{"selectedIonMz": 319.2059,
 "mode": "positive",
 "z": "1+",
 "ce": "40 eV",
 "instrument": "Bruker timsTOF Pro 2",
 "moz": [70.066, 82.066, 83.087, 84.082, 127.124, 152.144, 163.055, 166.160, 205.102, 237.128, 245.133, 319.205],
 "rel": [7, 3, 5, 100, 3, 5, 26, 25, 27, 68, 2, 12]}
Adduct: [M+H]+
Formula: C15H30N2O3S
Smiles: COC(C)CS(=O)(=O)NCC1CCCN1C1CCCCC1
Name: N-[(1-cyclohexylpyrrolidin-2-yl)methyl]-2-methoxypropane-1-sulfonamide
